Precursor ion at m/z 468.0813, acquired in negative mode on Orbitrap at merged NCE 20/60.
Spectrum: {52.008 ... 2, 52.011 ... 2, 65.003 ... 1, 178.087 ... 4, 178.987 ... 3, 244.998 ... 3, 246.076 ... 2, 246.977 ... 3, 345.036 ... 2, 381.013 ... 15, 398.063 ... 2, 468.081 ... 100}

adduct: [M-H]-
neutral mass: 469.0904
precursor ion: C22H18ClF3NO5-
formula: C22H19ClF3NO5
rdbe: 12
class: Phenylpropanoids and polyketides > Flavonoids > Flavones
groups: phenol; alcohol; tertiary amine; benzene ring; pyrrolidine; trifluoromethyl; aryl chloride
smiles: CN1CCC(c2c(O)cc(O)c3c(=O)cc(-c4ccc(C(F)(F)F)cc4Cl)oc23)C1CO
name: Voruciclib
